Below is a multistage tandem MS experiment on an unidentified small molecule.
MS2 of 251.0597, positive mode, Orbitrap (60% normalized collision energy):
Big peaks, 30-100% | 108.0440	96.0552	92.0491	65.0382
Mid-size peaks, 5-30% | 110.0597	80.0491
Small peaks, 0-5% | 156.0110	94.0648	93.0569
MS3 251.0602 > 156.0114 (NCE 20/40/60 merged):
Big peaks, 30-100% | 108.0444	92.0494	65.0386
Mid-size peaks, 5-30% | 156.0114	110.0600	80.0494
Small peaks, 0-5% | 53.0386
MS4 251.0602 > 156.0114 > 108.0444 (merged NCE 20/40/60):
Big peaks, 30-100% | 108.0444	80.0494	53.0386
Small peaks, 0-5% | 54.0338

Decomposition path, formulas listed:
C10H11N4O2S+ -(C4H5N3)-> C6H6NO2S+ -(OS)-> C6H6NO+
1. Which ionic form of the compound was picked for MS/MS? [M+H]+
2. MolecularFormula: C10H10N4O2S
3. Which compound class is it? Benzenesulfonamides
4. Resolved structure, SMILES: Nc1ccc(S(=O)(=O)Nc2ncccn2)cc1
5. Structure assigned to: sulfadiazine
